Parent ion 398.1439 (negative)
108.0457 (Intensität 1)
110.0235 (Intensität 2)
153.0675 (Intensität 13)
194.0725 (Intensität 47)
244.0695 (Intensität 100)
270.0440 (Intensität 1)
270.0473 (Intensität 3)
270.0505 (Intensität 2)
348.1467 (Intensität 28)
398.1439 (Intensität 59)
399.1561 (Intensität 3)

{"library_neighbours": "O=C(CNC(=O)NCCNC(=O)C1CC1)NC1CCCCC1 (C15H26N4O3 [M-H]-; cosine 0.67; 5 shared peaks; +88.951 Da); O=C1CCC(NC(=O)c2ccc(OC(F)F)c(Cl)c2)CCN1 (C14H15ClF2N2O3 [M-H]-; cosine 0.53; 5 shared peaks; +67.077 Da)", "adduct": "[M-H]-", "formula": "C20H19F2N5O2", "rdbe": "13", "groups": "amide; lactam; benzene ring; pyrazole; pyrimidine", "name": "7-(difluoromethyl)-N-[(2-oxopiperidin-4-yl)methyl]-5-phenylpyrazolo[1,5-a]pyrimidine-3-carboxamide", "smiles": "O=C1CC(CNC(=O)c2cnn3c(C(F)F)cc(-c4ccccc4)nc23)CCN1", "instrument": "Bruker timsTOF Pro 2", "collision_energy": "40 eV", "ccs": "193.4"}
